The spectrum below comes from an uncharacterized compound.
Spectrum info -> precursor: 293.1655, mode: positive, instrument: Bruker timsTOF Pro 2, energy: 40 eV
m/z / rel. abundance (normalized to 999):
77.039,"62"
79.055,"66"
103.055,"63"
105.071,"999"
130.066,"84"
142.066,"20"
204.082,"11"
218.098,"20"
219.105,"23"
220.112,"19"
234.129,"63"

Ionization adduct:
[M+H]+
exact_mass_neutral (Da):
292.1576
The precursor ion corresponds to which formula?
C19H21N2O+
m/z 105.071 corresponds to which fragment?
C8H9+
Precursor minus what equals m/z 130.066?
C10H13NO
Elemental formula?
C19H20N2O
Groups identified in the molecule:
amide; benzene ring; indole
Suggested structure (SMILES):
Cc1ccccc1CN(C)C(=O)Cc1c[nH]c2ccccc12
